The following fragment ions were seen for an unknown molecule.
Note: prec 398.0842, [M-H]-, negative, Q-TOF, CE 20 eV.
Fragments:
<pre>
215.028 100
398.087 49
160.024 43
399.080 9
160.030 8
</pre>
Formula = C19H18ClN5OS
Smiles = O=C(NCc1nc(-c2ccccc2)cs1)c1nc(N2CCCC2)ncc1Cl
Name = 5-chloro-N-[(4-phenyl-1,3-thiazol-2-yl)methyl]-2-(pyrrolidin-1-yl)pyrimidine-4-carboxamide
